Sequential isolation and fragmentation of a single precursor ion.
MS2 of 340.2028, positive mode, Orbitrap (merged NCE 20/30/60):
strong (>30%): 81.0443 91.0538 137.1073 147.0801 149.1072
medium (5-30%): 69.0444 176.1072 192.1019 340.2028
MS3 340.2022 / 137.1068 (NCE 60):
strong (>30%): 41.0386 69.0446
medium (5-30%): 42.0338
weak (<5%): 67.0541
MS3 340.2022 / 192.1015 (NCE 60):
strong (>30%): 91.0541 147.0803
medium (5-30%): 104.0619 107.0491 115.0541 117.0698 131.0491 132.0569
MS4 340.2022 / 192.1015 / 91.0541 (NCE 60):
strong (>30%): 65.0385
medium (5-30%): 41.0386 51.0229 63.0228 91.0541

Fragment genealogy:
C20H26N3O2+, minus C12H13NO2 gives C8H13N2+
C20H26N3O2+, minus C9H12N2 gives C11H14NO2+, minus C4H7NO2 gives C7H7+
Name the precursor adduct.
[M+H]+
So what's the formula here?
C20H25N3O2
Output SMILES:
c12c(cccc1OC)CCC2C(=O)NCc1cnn(CC2CCC2)c1
